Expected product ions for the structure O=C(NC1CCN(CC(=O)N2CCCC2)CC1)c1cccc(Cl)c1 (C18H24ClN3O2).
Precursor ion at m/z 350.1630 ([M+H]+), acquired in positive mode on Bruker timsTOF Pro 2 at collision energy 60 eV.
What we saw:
strong (>30%): 110.9998 138.9950
medium (5-30%): 208.0524
weak (<5%): 84.0805 96.0814
